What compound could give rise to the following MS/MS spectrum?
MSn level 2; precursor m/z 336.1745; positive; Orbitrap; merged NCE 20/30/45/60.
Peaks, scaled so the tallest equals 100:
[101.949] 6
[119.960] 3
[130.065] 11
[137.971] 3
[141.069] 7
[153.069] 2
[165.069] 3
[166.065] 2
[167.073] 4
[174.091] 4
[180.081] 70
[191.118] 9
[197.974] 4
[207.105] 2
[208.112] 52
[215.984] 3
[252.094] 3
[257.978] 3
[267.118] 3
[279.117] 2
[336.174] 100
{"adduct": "[M+H-H2O]+", "formula": "C25H23NO", "smiles": "OC(c1ccc2ccccc2c1)(c1ccc2ccccc2c1)C1CCCN1", "name": "(R)-DI-2-NAPHTHYLPROLINOL"}
